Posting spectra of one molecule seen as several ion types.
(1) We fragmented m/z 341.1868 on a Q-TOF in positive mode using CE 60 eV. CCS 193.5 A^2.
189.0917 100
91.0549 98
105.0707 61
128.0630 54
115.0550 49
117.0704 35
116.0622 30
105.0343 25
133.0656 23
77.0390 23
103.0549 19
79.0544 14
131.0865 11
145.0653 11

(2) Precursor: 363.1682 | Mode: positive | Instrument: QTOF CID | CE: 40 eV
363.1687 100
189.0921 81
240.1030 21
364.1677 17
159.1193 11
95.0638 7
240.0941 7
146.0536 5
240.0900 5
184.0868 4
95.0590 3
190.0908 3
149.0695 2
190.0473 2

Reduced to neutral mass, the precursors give 340.1795 from 341.1868 as [M+H]+, 340.1790 from 363.1682 as [M+Na]+.
What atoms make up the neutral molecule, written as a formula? C20H24N2O3
Annotated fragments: from the [M+H]+ precursor, 189.0917 C12H13O2+, 128.0630 C10H8+, 115.0550 C9H7+, 105.0707 C8H9+, 91.0549 C7H7+
Proposed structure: O=C(NCc1noc2c1CCCC2)c1ccc(C2CCOCC2)cc1
